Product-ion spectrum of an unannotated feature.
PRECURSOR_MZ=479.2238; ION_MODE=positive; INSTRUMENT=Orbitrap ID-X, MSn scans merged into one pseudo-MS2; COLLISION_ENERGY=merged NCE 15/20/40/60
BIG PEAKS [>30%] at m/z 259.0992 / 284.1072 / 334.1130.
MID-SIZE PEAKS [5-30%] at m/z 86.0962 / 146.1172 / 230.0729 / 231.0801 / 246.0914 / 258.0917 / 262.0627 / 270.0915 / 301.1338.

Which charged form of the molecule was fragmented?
[M]+
Proposed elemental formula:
C27H33N3O3S
Resolved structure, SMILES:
COC(=O)C(CC(C)C)NC(=O)c1ccc(NCC(N)CS)cc1-c1cccc2ccccc12
